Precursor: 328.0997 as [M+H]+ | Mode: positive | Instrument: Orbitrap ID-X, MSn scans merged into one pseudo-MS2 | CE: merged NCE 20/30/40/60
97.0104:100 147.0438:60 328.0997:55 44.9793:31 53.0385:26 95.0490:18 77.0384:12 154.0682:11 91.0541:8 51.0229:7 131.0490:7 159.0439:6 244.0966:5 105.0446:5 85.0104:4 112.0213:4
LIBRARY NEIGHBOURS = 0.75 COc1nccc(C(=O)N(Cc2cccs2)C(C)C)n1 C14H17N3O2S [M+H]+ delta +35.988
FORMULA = C18H17NO3S
SMILES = CCCN(Cc1ccsc1)C(=O)c1cc(=O)c2ccccc2o1
